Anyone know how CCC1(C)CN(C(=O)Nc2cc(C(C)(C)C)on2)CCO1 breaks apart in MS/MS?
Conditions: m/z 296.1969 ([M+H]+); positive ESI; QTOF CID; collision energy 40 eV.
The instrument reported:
69.071, 8 (C5H9+);
70.030, 11 (C3H4NO+);
70.066, 6 (C4H8N+);
86.097, 7 (C5H12N+);
87.081, 8 (C5H11O+);
88.040, 8 (C3H6NO2+);
112.113, 8 (C7H14N+);
128.108, 18 (C7H14NO+);
130.123, 66 (C7H16NO+);
141.103, 51 (C7H13N2O+);
167.082, 100 (C8H11N2O2+);
210.125, 5 (C10H16N3O2+)
